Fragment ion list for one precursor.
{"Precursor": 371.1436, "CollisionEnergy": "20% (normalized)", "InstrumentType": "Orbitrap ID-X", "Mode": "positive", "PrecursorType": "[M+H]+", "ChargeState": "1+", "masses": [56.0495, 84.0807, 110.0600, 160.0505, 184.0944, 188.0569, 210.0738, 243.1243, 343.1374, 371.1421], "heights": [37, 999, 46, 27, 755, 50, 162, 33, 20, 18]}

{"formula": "C15H17F3N6O2", "smiles": "O=C(Nc1ccc(-n2cnnn2)cc1)N1CCCC(OCC(F)(F)F)C1"}
